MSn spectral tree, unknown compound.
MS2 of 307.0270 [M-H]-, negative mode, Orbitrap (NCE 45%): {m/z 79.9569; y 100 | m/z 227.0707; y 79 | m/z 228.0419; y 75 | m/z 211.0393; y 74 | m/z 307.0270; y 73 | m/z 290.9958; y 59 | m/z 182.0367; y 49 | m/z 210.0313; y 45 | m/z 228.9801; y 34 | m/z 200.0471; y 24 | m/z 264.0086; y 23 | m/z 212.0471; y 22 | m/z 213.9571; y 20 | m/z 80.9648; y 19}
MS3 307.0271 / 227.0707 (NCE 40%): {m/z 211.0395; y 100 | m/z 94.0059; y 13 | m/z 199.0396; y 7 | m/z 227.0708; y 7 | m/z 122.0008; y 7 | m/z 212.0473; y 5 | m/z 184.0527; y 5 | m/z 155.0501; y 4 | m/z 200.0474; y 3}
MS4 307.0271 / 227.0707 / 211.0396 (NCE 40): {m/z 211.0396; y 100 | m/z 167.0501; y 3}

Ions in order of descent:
C14H11O6S-, minus O3S gives C14H11O3-, minus CH4 gives C13H7O3-
Which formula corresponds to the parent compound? C14H12O6S
Class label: Benzophenones
Give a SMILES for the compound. COc1cc(O)c(C(=O)c2ccccc2)cc1S(=O)(=O)O
Compound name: Sulisobenzone
